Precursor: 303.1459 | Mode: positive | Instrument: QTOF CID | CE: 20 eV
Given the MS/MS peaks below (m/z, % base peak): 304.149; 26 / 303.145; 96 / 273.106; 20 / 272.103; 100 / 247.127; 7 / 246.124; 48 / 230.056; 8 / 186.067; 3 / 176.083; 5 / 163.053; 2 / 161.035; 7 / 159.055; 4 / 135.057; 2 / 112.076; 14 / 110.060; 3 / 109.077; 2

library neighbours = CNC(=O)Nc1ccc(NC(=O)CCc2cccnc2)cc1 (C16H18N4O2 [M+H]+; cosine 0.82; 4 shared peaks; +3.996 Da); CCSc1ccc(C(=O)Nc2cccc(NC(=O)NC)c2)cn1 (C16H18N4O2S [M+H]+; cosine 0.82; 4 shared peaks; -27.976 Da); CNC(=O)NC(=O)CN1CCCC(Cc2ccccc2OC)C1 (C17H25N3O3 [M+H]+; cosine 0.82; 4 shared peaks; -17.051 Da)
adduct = [M+H]+
neutral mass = 302.1379
formula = C15H18N4O3
precursor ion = C15H19N4O3+
fragments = 272.103 C14H14N3O3+; 246.124 C13H16N3O2+; 230.056 C11H8N3O3+; 161.035 C8H5N2O2+; 112.076 C6H10NO+
groups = amide, urea, benzene ring
smiles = CNC(=O)Nc1cccc(NC(=O)c2cc(C(C)C)no2)c1
